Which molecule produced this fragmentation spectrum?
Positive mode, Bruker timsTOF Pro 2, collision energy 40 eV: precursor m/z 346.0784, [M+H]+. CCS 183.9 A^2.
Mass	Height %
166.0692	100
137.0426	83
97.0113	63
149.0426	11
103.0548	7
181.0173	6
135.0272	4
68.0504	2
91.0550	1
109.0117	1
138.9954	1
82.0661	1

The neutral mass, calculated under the [M+H]+ assumption, is 346.0784 - 1.0073 = 345.0711 Da.
A 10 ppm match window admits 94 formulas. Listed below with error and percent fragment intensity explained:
C12H13F2N5O3S +1.2 ppm, 100%
C10H15F4N5S2 +1.8 ppm, 100%
C9H14F3N5O4S -2.1 ppm, 100%
C17H16ClN3OS +2.5 ppm, 100%
Tied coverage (C17H16ClN3OS / C10H15F4N5S2). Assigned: C17H16ClN3OS | +2.5 ppm | RDBE 11
The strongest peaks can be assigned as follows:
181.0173 C8H6ClN2O+, loss of C9H11NS
166.0692 C9H12NS+, loss of C8H5ClN2O
149.0426 C9H9S+, loss of C8H8ClN3O
137.0426 C8H9S+, loss of C9H8ClN3O
97.0113 C5H5S+, loss of C12H12ClN3O
Product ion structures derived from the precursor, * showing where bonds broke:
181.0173 *c1nnc(-c2ccc(Cl)cc2)o1
166.0692 *CN1CCCC1c1ccsc1
137.0426 *CCCC(*)c1ccsc1
97.0113 *C(*)c1ccsc1
Hit: 2-(4-chlorophenyl)-5-{[2-(thiophen-3-yl)pyrrolidin-1-yl]methyl}-1,3,4-oxadiazole, C17H16ClN3OS, Clc1ccc(-c2nnc(CN3CCCC3c3ccsc3)o2)cc1
